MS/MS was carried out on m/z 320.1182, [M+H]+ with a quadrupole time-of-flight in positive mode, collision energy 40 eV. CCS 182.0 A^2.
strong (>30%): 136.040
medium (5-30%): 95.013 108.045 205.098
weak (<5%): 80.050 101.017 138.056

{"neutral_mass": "319.1103", "fragments": "205.098 C11H13N2O2+, 136.040 C7H6NO2+, 108.045 C6H6NO+", "formula": "C14H17N5O2S", "groups": "amide, aniline nitrogen, pyridine, piperazine", "smiles": "N1(C(=O)c2ccc(=O)n(C)c2)CCN(c2nc(C)ns2)CC1"}
